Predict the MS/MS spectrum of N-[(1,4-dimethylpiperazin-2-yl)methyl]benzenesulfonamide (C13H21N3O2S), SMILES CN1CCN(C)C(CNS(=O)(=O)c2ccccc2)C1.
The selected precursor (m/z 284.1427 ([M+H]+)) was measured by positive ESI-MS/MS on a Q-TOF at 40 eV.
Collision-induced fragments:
70.066 56
77.039 29
82.066 47
84.082 83
112.100 26
113.108 100
127.124 15
141.001 27
